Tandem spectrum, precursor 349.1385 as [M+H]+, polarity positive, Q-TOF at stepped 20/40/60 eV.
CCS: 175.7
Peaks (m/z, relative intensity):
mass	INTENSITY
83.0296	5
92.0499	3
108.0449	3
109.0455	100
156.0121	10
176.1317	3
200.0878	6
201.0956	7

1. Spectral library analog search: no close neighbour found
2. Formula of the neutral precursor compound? C18H21FN2O2S
3. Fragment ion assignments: 200.0878 C13H11FN+, 156.0121 C6H6NO2S+, 109.0455 C7H6F+
4. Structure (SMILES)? O=S(=O)(NC1CCCC1)c1ccc(NCc2ccc(F)cc2)cc1
